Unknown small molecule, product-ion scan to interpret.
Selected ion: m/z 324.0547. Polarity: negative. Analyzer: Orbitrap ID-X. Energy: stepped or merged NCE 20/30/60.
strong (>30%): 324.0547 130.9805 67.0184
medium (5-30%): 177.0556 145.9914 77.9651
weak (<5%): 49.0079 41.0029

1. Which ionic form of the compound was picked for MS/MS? [M-H]-
2. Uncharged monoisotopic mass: 325.0620
3. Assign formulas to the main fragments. 145.9914 C4H4NO3S-; 130.9805 C4H3O3S-; 67.0184 C4H3O-
4. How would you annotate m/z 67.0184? C4H3O-
5. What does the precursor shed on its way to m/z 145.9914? C10H10O3
6. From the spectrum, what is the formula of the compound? C14H15NO6S
7. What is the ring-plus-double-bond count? 8
8. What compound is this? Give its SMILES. COc1cccc(CC(NS(=O)(=O)c2ccoc2)C(=O)O)c1
